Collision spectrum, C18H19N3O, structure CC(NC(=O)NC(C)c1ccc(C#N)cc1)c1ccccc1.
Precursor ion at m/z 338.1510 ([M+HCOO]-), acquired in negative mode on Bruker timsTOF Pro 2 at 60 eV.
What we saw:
102.0319 | 14%; 102.0360 | 100%; 116.0515 | 5%; 156.0351 | 16%; 179.1058 | 2%
CCS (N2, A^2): 187.6
